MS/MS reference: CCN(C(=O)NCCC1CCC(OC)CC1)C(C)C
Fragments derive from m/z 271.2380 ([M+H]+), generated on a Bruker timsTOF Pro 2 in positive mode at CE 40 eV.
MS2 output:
Large [> 30 %]: 72.0449 [C3H6NO+]; 88.1128 [C5H14N+]; 109.1015 [C8H13+]; 114.0914 [C6H12NO+]. Medium [5–30 %]: 79.0547 [C6H7+]; 81.0704 [C6H9+]; 89.0708 [C3H9N2O+]; 107.0858 [C8H11+].
Collision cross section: 161.4
